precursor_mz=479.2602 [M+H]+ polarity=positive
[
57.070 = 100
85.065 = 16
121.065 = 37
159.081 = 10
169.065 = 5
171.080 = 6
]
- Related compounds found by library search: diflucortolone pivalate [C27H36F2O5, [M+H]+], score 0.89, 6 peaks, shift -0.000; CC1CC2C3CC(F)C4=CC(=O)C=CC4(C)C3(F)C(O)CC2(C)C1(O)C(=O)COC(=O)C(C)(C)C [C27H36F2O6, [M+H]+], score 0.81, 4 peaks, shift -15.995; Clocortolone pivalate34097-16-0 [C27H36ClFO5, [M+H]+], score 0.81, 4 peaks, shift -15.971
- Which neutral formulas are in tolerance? C16H35N10O5P (-0.1 ppm), C27H36F2O5 (-0.3 ppm), C24H43ClO5S (+2.0 ppm), C27H40Cl2N2O (+2.4 ppm), C15H39N6O9P (+2.7 ppm); 85 CHNOPSFCl formulas within 5 ppm
- Which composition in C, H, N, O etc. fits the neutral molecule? C27H36F2O5
- Assign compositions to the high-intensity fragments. 121.065 C8H9O+, 85.065 C5H9O+, 57.070 C4H9+
- Identity: diflucortolone valerate
- Give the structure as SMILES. CCCCC(=O)OCC(=O)C1C(C)CC2C3CC(F)C4=CC(=O)C=CC4(C)C3(F)C(O)CC21C
- Which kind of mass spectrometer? Orbitrap ID-X
- Collision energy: NCE 60%
